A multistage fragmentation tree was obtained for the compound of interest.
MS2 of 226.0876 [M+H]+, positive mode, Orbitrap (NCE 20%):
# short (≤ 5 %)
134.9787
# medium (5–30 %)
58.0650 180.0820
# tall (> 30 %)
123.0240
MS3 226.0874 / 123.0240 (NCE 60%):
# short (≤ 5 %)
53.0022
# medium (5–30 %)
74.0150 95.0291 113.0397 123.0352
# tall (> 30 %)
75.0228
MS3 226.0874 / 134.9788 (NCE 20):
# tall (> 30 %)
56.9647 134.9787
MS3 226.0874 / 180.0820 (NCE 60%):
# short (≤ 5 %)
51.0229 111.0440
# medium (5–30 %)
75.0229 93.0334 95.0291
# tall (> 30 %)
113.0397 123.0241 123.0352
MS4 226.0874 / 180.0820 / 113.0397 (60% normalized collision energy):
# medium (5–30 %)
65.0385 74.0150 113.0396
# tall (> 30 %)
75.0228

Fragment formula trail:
C11H13FNO3+, minus C4H9NO2 gives C7H4FO+
C11H13FNO3+, minus CH2O2 gives C10H11FNO+
Q: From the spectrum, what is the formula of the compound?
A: C11H12FNO3
Q: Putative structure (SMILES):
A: CC(C)(NC(=O)c1ccc(F)cc1)C(=O)O
